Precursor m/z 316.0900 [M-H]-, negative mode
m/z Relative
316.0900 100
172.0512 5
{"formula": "C16H13F2N3O2", "fragments": "172.0512 C9H6N3O-", "smiles": "Cc1[nH]nc2cc(NC(=O)c3cccc(OC(F)F)c3)ccc12", "instrument": "Orbitrap ID-X", "collision_energy": "NCE 20"}
